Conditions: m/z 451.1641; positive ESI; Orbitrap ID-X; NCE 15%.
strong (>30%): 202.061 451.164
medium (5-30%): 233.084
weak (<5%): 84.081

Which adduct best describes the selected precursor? [M+H]+
Monoisotopic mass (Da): 450.1571
What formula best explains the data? C23H23ClN6O2
Give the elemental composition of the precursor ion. C23H24ClN6O2+
Can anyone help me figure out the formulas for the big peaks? 233.084 C13H14ClN2+, 202.061 C10H8N3O2+, 84.081 C5H10N+
Q: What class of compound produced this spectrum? Triazoles
Substructures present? amide, methoxy, benzene ring, pyrrolidine, imidazole, aryl chloride
Any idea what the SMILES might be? COc1ccc(-n2nccn2)c(C(=O)N2CCCC2(C)c2nc3c(C)c(Cl)ccc3[nH]2)c1
What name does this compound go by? Nemorexant
